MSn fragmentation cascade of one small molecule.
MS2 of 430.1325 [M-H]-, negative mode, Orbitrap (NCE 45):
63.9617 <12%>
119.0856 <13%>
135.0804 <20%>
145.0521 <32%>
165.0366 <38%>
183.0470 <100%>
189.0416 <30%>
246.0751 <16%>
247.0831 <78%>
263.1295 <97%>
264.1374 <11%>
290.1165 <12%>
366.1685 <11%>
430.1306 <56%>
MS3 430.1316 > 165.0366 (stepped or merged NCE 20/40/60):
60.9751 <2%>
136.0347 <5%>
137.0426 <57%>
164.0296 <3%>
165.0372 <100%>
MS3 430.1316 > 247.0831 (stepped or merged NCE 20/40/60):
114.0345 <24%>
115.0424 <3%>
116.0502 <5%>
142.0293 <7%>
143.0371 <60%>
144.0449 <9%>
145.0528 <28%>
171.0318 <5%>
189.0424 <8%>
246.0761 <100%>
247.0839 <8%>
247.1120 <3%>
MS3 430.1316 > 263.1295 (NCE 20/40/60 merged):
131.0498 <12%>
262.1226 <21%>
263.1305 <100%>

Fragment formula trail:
C22H24NO6S- -(C9H11O2S)-> C13H13NO4-
Question: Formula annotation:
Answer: C22H25NO6S
Question: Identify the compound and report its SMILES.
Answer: COCCOC(=O)c1c(C)oc2ccc(NS(=O)(=O)c3c(C)cc(C)cc3C)cc12
